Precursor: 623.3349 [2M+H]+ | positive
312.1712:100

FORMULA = C18H21N3O2
FRAGMENTS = 312.1712 C18H22N3O2+
INSTRUMENT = Bruker timsTOF Pro 2
COLLISION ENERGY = 40 eV
CCS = 247.3
